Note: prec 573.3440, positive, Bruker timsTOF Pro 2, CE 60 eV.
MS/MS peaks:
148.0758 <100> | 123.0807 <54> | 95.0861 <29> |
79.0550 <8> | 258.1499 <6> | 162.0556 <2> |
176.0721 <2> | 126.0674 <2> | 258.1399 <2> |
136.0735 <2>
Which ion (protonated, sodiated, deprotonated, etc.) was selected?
[2M+H]+
Formula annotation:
C17H22N2O2
Elemental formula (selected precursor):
C34H45N4O4+
Structure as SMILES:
C1CCCC2C1C2C(=O)N1CCOc2cc(CN)ccc21
